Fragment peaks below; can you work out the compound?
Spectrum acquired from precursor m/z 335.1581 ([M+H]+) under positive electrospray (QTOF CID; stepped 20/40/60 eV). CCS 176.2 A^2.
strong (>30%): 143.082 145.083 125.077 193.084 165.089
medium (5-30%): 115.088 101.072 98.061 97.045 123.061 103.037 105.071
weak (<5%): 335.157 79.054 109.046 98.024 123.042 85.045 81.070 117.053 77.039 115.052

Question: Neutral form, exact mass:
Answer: 334.1504
Question: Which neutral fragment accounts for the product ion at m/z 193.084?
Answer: C6H10N2O2
Question: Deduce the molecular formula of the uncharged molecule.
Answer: C15H21F3N2O3
Question: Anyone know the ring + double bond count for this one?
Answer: 5
Question: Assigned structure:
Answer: CCN(C(=O)CC1CCC(C(F)(F)F)CC1)C1CC(=O)NC1=O
